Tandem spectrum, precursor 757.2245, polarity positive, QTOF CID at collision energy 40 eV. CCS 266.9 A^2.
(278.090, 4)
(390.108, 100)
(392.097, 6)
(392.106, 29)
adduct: [2M+Na]+
formula: C18H22ClNO5
fragments: 278.090 C13H18ClNNaO2+
smiles: COc1ccc(Cl)cc1C1(CNC(=O)C2CC2C(=O)O)CCOCC1
